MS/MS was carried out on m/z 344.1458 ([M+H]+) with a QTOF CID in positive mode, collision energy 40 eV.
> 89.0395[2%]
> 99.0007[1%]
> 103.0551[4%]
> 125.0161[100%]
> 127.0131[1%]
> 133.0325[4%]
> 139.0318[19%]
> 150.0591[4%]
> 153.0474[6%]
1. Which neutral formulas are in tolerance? C14H21N3O7 (+1.7 ppm), C17H26ClNO2S (+3.6 ppm), C13H16F3N7O (+4.9 ppm), C16H15F2N7 (+8.2 ppm), C10H17N9O5 (+9.5 ppm); 55 CHNOPSFCl formulas within 10 ppm
2. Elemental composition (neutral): C17H26ClNO2S
3. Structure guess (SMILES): CCC(CC)(CNC1CCCS(=O)(=O)C1)c1ccc(Cl)cc1
